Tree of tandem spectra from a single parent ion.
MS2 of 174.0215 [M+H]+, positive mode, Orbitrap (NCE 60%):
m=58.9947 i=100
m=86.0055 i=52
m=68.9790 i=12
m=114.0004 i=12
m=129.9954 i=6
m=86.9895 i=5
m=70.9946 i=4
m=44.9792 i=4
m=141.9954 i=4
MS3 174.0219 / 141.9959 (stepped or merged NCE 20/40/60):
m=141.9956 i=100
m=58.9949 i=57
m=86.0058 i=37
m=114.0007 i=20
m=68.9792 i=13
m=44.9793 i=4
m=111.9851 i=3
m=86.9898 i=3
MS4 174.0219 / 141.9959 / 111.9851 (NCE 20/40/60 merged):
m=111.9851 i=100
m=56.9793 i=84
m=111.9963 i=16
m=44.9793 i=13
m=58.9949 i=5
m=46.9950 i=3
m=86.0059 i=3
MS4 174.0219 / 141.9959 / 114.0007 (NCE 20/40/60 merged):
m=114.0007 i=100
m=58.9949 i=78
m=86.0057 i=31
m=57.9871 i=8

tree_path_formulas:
C6H8NO3S+, minus CH4O gives C5H4NO2S+, minus CH2O gives C4H2NOS+
C6H8NO3S+, minus CH4O gives C5H4NO2S+, minus CO gives C4H4NOS+
Give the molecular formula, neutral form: C6H7NO3S. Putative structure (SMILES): O(C)Cc1ncsc1C(=O)O. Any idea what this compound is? 4-(methoxymethyl)-1,3-thiazole-5-carboxylic acid.
